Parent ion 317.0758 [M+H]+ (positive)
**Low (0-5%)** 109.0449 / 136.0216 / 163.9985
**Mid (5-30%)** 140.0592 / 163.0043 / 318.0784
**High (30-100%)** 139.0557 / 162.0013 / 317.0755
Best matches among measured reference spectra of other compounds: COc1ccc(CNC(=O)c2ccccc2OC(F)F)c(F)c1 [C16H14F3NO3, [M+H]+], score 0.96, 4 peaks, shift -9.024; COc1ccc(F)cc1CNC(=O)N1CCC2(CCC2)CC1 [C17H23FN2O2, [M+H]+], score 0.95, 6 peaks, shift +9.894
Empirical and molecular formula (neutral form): C16H13FN2O2S
Anyone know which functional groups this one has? amide, methoxy, benzene ring, thiazole, aryl fluoride
SMILES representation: COc1cc(F)cc(CNC(=O)c2ccc3ncsc3c2)c1
What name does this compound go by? N-[(3-fluoro-5-methoxyphenyl)methyl]-1,3-benzothiazole-6-carboxamide
Instrument: Bruker timsTOF Pro 2
Energy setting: 20 eV
CCS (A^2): 176.2
